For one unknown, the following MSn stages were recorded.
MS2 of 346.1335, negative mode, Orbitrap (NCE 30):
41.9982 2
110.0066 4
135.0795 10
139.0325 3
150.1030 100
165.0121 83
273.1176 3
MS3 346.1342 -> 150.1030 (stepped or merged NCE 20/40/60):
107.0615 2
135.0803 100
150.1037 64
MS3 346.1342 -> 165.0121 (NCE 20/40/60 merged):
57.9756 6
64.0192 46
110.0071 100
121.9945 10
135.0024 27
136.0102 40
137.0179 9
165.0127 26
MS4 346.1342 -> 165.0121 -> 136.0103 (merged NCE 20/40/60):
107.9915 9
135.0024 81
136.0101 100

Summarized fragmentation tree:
C16H20N5O2S- -(C8H8N2O2S)-> C8H12N3-
C16H20N5O2S- -(C9H15N3O)-> C7H5N2OS- -(CHO)-> C6H4N2S-
Q: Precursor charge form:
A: [M-H]-
Q: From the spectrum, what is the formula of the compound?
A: C16H21N5O2S
Q: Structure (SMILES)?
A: Cc1ccc(NC(=O)NCc2nc3c(s2)COCC3)c(N(C)C)n1
